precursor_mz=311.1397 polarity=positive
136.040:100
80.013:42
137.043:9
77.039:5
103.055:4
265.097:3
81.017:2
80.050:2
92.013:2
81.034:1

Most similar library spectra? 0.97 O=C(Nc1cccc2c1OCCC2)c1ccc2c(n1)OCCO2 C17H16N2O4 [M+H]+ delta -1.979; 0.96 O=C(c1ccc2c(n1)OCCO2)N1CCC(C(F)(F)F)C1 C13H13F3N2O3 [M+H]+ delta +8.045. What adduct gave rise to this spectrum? [M+H]+. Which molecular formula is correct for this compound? C18H18N2O3. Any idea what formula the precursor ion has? C18H19N2O3+. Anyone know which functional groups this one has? amide, benzene ring, pyridine. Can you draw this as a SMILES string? O=C(Nc1ccc(C2CCC2)cc1)c1ccc2c(n1)OCCO2. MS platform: Bruker timsTOF Pro 2. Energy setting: 60 eV. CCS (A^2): 179.1.
